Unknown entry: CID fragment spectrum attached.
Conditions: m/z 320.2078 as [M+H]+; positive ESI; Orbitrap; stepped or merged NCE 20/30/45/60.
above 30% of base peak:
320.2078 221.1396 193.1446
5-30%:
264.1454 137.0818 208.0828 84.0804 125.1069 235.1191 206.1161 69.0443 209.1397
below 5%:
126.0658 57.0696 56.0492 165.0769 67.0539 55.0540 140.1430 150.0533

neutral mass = 319.2008
precursor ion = C16H26N5O2+
fragments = 264.1454 C12H18N5O2+; 235.1191 C11H15N4O2+; 221.1396 C11H17N4O+; 209.1397 C10H17N4O+; 208.0828 C8H10N5O2+; 206.1161 C10H14N4O+; 193.1446 C10H17N4+; 84.0804 C5H10N+
neutral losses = C4H8 (butene) to 264.1454
diagnostic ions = 57.0696 = butyl cation
formula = C16H25N5O2
rdbe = 7
groups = imidazole; pyrimidine
smiles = CC(C)CN1CCn2c1nc1c2c(=O)n(CC(C)C)c(=O)n1C
